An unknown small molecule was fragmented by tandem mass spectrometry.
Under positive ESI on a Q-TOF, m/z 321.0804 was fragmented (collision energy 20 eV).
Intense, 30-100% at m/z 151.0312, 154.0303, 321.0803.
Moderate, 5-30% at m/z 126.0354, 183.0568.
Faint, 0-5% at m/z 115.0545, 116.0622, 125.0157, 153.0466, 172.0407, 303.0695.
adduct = [M+H]+
formula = C16H14ClFN2O2
groups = amide, methoxy, benzene ring, pyridine, aryl fluoride, aryl chloride
smiles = COc1cnc(C(=O)N2CC(c3ccc(Cl)cc3)C2)c(F)c1
